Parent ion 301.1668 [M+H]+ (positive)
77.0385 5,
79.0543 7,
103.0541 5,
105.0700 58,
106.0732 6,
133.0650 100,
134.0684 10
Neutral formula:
C16H20N4O2
Anyone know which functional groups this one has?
amide, benzene ring, piperidine
Predicted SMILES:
Cc1ccc(C(=O)N2CCC(c3nnc(N)o3)CC2)c(C)c1
MS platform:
Bruker timsTOF Pro 2
Energy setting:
40 eV
Collision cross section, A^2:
172.8
